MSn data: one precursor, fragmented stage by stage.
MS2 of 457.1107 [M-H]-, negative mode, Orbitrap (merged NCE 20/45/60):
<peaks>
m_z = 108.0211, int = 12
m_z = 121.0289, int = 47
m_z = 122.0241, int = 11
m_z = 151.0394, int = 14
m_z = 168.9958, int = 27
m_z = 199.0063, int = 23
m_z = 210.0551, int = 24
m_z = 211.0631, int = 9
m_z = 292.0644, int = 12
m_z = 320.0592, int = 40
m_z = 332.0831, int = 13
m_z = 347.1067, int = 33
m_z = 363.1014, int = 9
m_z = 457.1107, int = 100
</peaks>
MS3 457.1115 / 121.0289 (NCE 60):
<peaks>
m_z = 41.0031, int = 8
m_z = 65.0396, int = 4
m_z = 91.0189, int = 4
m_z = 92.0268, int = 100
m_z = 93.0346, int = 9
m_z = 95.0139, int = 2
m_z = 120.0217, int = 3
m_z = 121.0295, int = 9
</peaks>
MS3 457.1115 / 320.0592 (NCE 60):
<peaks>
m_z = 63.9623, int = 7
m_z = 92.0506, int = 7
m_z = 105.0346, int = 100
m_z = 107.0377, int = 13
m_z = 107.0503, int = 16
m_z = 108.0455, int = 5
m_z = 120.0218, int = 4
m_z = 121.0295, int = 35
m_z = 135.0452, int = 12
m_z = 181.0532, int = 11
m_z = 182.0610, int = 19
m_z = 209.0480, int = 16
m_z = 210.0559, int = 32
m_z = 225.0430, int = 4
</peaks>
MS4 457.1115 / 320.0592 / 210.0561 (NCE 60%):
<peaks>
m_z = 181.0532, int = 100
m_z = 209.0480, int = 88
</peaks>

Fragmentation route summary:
C19H25N2O7S2-, minus C12H20N2O5S2 gives C7H5O2-
C19H25N2O7S2-, minus C4H11NO2S gives C15H14NO5S-
FORMULA: C19H26N2O7S2
SMILES: CCN(CC)S(=O)(=O)c1ccc(OC)c(NS(=O)(=O)c2cc(OC)ccc2OC)c1
